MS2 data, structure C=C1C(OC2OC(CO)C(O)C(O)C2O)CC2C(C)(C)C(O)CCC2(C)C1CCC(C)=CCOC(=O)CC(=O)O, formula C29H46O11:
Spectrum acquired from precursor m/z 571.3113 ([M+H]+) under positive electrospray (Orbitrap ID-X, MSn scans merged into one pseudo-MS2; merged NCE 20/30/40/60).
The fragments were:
-----
> 269.2266=100
> 287.2375=26
> 105.0699=8
> 119.0855=7
> 199.1483=6
> 161.1326=6
> 81.0698=6
> 95.0855=5
> 107.0855=5
> 157.1012=5
> 133.1012=5
> 213.1641=5
-----
